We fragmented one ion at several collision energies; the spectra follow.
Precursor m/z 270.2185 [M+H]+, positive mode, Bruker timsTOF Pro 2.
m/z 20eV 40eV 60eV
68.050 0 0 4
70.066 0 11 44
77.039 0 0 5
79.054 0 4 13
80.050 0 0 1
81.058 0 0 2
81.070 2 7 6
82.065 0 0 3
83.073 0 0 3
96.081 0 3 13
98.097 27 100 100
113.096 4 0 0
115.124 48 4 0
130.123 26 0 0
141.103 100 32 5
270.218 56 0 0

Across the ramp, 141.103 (C7H13N2O+) is the base peak at the low end and 98.097 (C6H12N+) at the high end.
What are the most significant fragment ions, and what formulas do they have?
141.103 C7H13N2O+, 130.123 C7H16NO+, 115.124 C6H15N2+, 98.097 C6H12N+, 96.081 C6H10N+, 79.054 C6H7+, 70.066 C4H8N+
Candidate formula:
C14H27N3O2
Give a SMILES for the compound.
COCCC1(CNC(=O)NC2CCCN(C)C2)CC1
